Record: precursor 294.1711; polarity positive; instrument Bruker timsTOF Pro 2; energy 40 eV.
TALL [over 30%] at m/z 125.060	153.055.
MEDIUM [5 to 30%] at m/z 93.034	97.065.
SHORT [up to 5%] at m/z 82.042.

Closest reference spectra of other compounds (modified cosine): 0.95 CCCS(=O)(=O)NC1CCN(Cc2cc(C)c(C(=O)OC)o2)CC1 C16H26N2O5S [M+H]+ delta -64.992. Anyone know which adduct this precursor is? [M+H]+. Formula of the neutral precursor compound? C16H23NO4. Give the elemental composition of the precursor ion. C16H24NO4+. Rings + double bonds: 6. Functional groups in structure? ester; methoxy; tertiary amine; furan. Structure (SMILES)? C1OCCC1CN(Cc1cc(C)c(C(=O)OC)o1)C1CC1.
